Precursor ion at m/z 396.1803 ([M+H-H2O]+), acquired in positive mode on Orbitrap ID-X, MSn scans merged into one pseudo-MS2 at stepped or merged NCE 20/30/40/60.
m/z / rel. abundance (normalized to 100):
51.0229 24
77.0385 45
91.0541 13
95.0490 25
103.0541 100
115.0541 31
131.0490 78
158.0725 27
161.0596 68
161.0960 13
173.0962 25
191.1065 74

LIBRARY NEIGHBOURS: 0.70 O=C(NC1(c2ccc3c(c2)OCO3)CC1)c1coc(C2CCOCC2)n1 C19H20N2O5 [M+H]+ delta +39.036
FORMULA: C23H27NO6
PRECURSOR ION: C23H26NO5+
DIAGNOSTIC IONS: 91.0541 = benzyl/tropylium; 77.0385 = phenyl
SMILES: c1c(C(O)CCNC(=O)C2(c3ccccc3OC)CCOCC2)ccc2c1OCO2
